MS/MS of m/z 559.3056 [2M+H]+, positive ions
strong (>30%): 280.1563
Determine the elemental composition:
C16H17N5
Exercise: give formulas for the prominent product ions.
280.1563 C16H18N5+
Unsaturation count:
11
MS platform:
Bruker timsTOF Pro 2
Collision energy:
20 eV
Collision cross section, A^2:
219.9
